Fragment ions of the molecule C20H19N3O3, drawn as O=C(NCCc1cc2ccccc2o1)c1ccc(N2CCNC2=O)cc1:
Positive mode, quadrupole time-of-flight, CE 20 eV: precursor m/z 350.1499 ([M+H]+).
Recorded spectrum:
30-100%: [189.0666,206.0930]
5-30%: [145.0653,350.1511]
0-5%: [163.0869]
CCS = 189.1
